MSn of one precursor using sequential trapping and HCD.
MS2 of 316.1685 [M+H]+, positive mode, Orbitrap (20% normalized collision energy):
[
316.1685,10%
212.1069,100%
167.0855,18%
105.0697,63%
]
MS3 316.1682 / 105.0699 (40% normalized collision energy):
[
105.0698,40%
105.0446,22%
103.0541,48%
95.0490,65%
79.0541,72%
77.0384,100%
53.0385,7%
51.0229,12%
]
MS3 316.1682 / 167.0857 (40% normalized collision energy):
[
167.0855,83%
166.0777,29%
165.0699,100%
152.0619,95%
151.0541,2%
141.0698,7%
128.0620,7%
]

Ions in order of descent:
C22H22NO+, minus C14H13NO gives C8H9+
C22H22NO+, minus C9H11NO gives C13H11+
Formula: C22H21NO
Name: 2-(biphenyl-4-yl)-N-(1-phenylethyl)acetamide
Smiles: CC(NC(=O)Cc1ccc(-c2ccccc2)cc1)c1ccccc1
